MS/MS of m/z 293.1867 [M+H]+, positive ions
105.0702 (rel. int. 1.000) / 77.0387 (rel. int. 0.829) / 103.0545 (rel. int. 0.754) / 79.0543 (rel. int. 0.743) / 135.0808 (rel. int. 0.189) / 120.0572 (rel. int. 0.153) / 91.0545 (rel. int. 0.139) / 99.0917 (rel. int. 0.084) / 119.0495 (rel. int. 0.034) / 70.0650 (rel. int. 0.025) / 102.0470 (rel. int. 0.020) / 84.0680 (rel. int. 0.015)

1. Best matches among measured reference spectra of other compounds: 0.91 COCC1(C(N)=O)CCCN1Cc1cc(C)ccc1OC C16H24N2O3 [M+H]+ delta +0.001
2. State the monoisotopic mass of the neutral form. 292.1787
3. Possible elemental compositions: C16H24N2O3 (+2.5 ppm), C10H25N6O2P (+6.0 ppm), C13H28N2O3S (-9.0 ppm); 14 CHNOPSFCl formulas within 10 ppm
4. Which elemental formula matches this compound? C16H24N2O3
5. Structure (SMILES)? COc1ccccc1C(C)N1CCN(CCC(=O)O)CC1
6. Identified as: 3-{4-[1-(2-methoxyphenyl)ethyl]piperazin-1-yl}propanoic acid
7. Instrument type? Bruker timsTOF Pro 2
8. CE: 60 eV
9. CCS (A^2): 169.3
